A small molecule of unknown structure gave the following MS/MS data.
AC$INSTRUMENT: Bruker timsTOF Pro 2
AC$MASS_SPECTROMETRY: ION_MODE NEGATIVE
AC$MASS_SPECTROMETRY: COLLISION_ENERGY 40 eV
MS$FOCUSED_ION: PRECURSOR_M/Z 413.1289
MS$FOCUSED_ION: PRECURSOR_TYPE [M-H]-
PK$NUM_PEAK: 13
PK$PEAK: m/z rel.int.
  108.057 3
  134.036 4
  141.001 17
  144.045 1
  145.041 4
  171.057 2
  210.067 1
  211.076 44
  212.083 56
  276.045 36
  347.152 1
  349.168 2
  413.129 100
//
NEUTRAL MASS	414.1362
FORMULA	C20H22N4O4S
GROUPS	amide; alcohol; sulfonamide; benzene ring; pyrrolidine; pyrimidine
NAME	3-({2-hydroxy-4-azatricyclo[4.2.1.0,3,7]nonan-4-yl}sulfonyl)-N-(2-methylpyrimidin-4-yl)benzamide
SMILES	Cc1nccc(NC(=O)c2cccc(S(=O)(=O)N3CC4CC5CC4C3C5O)c2)n1
